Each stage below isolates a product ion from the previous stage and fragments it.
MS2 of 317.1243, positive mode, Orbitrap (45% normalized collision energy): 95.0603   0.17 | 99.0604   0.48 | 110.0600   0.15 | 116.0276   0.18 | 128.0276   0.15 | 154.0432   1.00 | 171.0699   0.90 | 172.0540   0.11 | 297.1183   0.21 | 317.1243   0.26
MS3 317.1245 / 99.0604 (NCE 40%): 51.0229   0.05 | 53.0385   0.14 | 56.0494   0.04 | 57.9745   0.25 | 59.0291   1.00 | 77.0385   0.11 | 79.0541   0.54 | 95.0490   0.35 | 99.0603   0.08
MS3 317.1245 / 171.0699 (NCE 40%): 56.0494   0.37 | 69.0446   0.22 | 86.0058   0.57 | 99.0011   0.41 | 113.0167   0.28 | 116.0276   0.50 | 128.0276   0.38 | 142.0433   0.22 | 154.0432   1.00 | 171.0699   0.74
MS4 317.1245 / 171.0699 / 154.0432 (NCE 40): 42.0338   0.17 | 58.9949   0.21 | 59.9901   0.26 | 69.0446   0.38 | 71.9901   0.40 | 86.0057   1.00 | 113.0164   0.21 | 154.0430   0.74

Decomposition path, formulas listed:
C13H19F2N4OS+, minus C7H11FN4OS gives C6H8F+
C13H19F2N4OS+, minus C7H8F2O gives C6H11N4S+, minus H3N gives C6H8N3S+
1. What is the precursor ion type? [M+H]+
2. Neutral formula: C13H18F2N4OS
3. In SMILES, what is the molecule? Cc1nnc(N2CC(NC(=O)C3CCC(F)(F)CC3)C2)s1
